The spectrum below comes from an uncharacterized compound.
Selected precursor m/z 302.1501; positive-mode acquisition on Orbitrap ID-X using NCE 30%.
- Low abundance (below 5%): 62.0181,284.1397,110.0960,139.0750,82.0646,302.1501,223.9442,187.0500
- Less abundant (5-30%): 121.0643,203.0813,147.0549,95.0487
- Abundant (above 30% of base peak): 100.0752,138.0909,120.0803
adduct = [M+H]+
formula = C16H19N3O3
name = Febrifugine
smiles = OC1CCCNC1CC(=O)Cn1cnc2ccccc2c1=O
main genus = Hydrangea
